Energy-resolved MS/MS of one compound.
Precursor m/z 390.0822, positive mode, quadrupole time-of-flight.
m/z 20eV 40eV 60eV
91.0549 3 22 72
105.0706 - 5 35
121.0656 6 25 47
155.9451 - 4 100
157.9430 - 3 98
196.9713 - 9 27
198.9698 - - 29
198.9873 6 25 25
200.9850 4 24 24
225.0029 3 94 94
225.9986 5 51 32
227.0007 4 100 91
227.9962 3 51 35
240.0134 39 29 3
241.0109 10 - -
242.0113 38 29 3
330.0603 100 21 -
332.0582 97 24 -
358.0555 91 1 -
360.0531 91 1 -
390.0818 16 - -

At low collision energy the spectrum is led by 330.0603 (C16H17BrN3+); at high energy, 155.9451 (C5H3BrN+) takes over.
1. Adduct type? [M+H]+
2. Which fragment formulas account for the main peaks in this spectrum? 358.0555 C17H17BrN3O+; 330.0603 C16H17BrN3+; 240.0134 C9H11BrN3+; 225.9986 C8H9BrN3+; 225.0029 C9H10BrN2+; 198.9873 C7H8BrN2+; 196.9713 C7H6BrN2+; 155.9451 C5H3BrN+
3. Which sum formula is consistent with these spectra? C18H20BrN3O2
4. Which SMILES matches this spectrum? c1cccc(C(OC)C(=O)N2CCN(c3ccc(Br)cn3)CC2)c1
